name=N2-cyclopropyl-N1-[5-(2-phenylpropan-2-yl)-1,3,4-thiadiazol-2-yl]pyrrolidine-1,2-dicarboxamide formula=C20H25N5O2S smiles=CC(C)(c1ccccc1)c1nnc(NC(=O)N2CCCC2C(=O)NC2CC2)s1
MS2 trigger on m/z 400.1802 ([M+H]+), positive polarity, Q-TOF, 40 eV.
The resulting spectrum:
  70.065: 999 C4H8N+
  91.055: 53
  119.086: 334 C9H11+
  127.992: 162 C3H2N3OS+
  155.119: 864 C8H15N2O+
  168.023: 41 C6H6N3OS+
  246.070: 827 C12H12N3OS+
  248.065: 50
